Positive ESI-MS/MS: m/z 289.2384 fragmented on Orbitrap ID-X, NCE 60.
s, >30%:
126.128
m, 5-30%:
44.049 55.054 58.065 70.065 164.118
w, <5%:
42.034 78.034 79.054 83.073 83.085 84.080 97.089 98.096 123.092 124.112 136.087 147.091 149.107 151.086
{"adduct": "[M+H]+", "formula": "C17H28N4", "smiles": "Cc1nc2c(c(NC(C)C3CCN(C)CC3)n1)CCCC2"}
